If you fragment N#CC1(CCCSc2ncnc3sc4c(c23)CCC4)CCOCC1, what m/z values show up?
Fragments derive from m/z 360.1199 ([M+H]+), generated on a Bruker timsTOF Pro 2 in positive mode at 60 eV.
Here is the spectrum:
#, mz, abundance [%], annotation
1, 77.039, 6, C6H5+
2, 79.054, 7, C6H7+
3, 94.065, 6, C6H8N+
4, 104.050, 7, C7H6N+
5, 121.011, 8, C7H5S+
6, 122.097, 10, C8H12N+
7, 123.027, 8, C7H7S+
8, 148.022, 16, 
9, 149.029, 10, C8H7NS+
10, 150.038, 15, C8H8NS+
11, 164.983, 24, 
12, 175.033, 100, C9H7N2S+
13, 177.028, 5, 
14, 180.989, 8, C7H5N2S2+
15, 182.010, 33, 
16, 192.989, 8, C8H5N2S2+
17, 203.065, 6, 
18, 207.005, 15, C9H7N2S2+
19, 209.021, 83, C9H9N2S2+
20, 211.018, 11, 
